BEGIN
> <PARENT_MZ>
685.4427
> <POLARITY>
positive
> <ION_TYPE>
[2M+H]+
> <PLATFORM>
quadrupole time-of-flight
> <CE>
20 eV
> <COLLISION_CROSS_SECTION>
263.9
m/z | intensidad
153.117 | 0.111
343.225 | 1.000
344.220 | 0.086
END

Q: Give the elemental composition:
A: C18H26N6O
Q: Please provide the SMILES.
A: CC(C)Nc1cccc(CNC(=O)N2CCCC2c2nncn2C)c1
Q: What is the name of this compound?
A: 2-(4-methyl-4H-1,2,4-triazol-3-yl)-N-({3-[(propan-2-yl)amino]phenyl}methyl)pyrrolidine-1-carboxamide
